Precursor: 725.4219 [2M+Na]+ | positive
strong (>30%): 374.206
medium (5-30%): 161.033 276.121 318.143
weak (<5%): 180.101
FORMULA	C18H29N3O4
PRECURSOR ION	C36H58N6NaO8+
FRAGMENTS	374.206 C18H29N3NaO4+, 318.143 C14H21N3NaO4+, 161.033 C6H6N2NaO2+
GROUPS	carboxylic acid, amide, piperidine
SMILES	CC(C)(C)c1noc(CCCC(=O)N2CCCC(CCC(=O)O)C2)n1
INSTRUMENT	Bruker timsTOF Pro 2
COLLISION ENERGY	60 eV
CCS	258.1
